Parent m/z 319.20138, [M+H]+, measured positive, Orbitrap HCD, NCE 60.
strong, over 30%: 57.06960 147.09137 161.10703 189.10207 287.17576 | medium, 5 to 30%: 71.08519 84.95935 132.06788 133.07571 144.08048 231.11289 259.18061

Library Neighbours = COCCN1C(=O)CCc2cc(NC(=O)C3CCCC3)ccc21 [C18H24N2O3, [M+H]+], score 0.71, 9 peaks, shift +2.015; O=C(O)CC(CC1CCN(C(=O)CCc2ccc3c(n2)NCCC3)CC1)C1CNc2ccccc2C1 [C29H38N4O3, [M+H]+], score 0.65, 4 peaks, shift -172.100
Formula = C18H26N2O3
Fragments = 287.17576 C17H23N2O2+, 189.10207 C11H13N2O+, 161.10703 C10H13N2+, 147.09137 C9H11N2+, 144.08048 C10H10N+, 132.06788 C8H8N2+, 71.08519 C5H11+, 57.06960 C4H9+
Diagnostic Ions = 57.06960 = butyl cation
Groups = amide; lactam; methoxy; benzene ring
Smiles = COCCN1C(=O)CCc2cc(NC(=O)CC(C)(C)C)ccc21
Name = N-[1-(2-METHOXYETHYL)-2-OXO-1,2,3,4-TETRAHYDROQUINOLIN-6-YL]-3,3-DIMETHYLBUTANAMIDE
